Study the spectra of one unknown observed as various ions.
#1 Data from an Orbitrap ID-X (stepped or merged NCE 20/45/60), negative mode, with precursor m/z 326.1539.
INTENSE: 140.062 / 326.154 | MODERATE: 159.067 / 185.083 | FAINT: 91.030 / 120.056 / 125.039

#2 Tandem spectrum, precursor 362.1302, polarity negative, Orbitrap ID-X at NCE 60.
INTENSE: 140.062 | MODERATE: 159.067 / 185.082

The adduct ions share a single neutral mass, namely 327.1612 from 326.1539 as [M-H]-, 327.1608 from 362.1302 as [M+Cl]-.
Question: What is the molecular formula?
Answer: C16H18FN7
Question: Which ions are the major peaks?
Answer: from the [M-H]- precursor, 185.083 C10H9N4-, 159.067 C8H7N4-, 91.030 C5H3N2-
Question: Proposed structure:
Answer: CCc1ncnc(N2CCN(c3ncnc4cc[nH]c34)CC2)c1F
